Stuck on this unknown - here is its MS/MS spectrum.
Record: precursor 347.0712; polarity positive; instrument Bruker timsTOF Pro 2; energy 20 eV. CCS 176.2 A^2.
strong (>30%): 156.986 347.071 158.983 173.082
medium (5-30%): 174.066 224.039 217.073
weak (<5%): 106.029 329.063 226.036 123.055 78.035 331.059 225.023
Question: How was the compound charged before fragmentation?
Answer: [M+H]+
Question: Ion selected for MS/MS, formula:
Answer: C16H13ClFN4O2+
Question: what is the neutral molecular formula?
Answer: C16H12ClFN4O2
Question: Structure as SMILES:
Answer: n1ccccc1-c1nc(CCNC(=O)c2ccc(Cl)cc2F)no1
